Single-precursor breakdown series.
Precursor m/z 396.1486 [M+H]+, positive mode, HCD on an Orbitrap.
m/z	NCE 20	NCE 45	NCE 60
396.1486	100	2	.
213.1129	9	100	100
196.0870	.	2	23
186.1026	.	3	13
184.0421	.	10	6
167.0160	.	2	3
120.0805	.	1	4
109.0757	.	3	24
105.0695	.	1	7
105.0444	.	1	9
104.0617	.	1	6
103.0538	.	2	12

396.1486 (C20H22N5O2S+) dominates at low energy and 213.1129 (C12H13N4+) at high energy.
FRAGMENTS	213.1129 C12H13N4+; 196.0870 C12H10N3+; 103.0538 C8H7+
FORMULA	C20H21N5O2S
SMILES	CC(Nc1nc(-c2cccnc2)nc2c1CCC2)c1cccc(S(N)(=O)=O)c1
